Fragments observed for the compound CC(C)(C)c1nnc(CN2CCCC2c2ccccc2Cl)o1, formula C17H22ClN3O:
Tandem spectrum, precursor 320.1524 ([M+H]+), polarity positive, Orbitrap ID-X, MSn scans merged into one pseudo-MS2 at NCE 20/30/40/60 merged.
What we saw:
68.0494 8 [C4H6N+] | 69.0572 7 [C4H7N+] | 125.0152 18 [C7H6Cl+] | 128.0619 7 [C10H8+] | 129.0698 12 [C10H9+] | 130.0776 23 [C10H10+] | 165.0466 24 [C10H10Cl+] | 194.0730 100 [C11H13ClN+]
